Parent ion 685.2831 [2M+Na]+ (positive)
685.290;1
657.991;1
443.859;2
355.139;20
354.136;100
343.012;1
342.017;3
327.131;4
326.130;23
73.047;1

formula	C16H21N5OS
precursor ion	C32H42N10NaO2S2+
fragments	354.136 C16H21N5NaOS+
smiles	CCSC1CCCCN(C(=O)c2cccc(-n3cnnn3)c2)C1
instrument	Bruker timsTOF Pro 2
collision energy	20/40/60 eV combined
ccs	297.3
